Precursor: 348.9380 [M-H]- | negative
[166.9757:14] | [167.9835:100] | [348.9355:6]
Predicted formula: C10H6BrF3N4S. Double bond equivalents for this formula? 8. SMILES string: FC(F)(F)c1nnc2n1NC(c1ccc(Br)cc1)S2. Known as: 6-(4-bromophenyl)-3-(trifluoromethyl)-5,6-dihydro[1,2,4]triazolo[3,4-b][1,3,4]thiadiazole. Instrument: Orbitrap ID-X. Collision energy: NCE 15%.
